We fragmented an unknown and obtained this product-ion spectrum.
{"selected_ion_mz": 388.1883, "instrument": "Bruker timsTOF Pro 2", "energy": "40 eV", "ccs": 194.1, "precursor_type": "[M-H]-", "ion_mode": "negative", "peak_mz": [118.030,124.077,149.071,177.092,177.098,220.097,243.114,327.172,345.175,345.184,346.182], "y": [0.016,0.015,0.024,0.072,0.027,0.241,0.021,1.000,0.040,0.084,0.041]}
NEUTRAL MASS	389.1951
PRECURSOR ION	C20H26N3O5-
FRAGMENTS	345.184 C19H25N2O4-; 327.172 C19H23N2O3-; 220.097 C12H14NO3-; 177.092 C11H13O2-
NEUTRAL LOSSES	CHNO (isocyanic acid) to 345.184
FORMULA	C20H27N3O5
RDBE	9
GROUPS	amide, urea, benzene ring
SMILES	C(=O)(NC1CCC(C(=O)NC(N)=O)CC1)c1cccc(OCC2CCCO2)c1
